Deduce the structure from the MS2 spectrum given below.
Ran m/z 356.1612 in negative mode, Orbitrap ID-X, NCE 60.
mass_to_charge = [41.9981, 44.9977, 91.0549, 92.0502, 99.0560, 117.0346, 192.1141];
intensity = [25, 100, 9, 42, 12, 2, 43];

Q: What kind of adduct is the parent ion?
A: [M+HCOO]-
Q: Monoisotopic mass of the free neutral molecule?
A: 311.1634
Q: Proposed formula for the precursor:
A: C19H22N3O4-
Q: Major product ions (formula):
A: 192.1141 C10H14N3O-; 99.0560 C4H7N2O-; 92.0502 C6H6N-; 91.0549 C7H7-; 41.9981 CNO-
Q: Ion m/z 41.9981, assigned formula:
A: CNO-
Q: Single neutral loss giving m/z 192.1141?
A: C9H8O3
Q: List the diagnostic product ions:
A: 41.9981 = cyanate
Q: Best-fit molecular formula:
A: C18H21N3O2
Q: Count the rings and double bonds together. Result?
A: 10
Q: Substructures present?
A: amide, benzene ring, pyridine
Q: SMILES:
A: Cc1ccc(C(=O)NCCCNC(=O)Cc2ccccc2)cn1
